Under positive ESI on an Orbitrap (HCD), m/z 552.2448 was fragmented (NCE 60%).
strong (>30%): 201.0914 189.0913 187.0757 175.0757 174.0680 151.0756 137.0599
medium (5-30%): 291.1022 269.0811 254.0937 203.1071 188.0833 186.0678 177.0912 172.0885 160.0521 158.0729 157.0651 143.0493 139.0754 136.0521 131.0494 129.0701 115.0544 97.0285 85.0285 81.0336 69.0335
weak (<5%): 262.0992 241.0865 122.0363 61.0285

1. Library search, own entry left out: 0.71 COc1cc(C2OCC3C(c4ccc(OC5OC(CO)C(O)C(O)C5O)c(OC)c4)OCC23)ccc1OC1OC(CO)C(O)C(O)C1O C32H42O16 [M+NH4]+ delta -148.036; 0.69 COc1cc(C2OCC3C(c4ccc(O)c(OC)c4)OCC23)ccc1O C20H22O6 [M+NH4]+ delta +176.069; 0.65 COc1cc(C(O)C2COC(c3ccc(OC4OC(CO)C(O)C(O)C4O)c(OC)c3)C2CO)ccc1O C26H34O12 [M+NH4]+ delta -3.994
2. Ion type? [M+NH4]+
3. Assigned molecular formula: C27H34O11
4. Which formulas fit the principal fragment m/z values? 189.0913 C12H13O2+; 175.0757 C11H11O2+; 137.0599 C8H9O2+
5. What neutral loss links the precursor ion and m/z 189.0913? C15H25NO9
6. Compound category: Lignans, neolignans and related compounds / Lignan glycosides
7. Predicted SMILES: COc1ccc(C2OCC3C(c4ccc(OC5OC(CO)C(O)C(O)C5O)c(OC)c4)OCC23)cc1OC
8. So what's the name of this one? Phillyrin
9. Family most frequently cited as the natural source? Oleaceae
